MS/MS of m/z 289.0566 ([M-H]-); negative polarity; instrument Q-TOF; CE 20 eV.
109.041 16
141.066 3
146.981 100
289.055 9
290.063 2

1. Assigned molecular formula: C12H13ClF2N2O2
2. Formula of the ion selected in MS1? C12H12ClF2N2O2-
3. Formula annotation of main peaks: 146.981 C6H2ClF2-; 141.066 C6H9N2O2-; 109.041 C5H5N2O-
4. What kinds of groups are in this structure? amide, methoxy, secondary amine, benzene ring, pyrrolidine, aryl fluoride, aryl chloride
5. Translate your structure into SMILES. COC1CNCC1NC(=O)c1cc(F)c(F)cc1Cl
